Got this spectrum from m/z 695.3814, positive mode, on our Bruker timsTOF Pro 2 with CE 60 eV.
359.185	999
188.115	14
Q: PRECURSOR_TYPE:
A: [2M+Na]+
Q: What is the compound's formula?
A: C20H24N4O
Q: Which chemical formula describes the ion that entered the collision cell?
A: C40H48N8NaO2+
Q: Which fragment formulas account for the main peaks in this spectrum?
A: 359.185 C20H24N4NaO+
Q: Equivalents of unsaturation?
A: 11
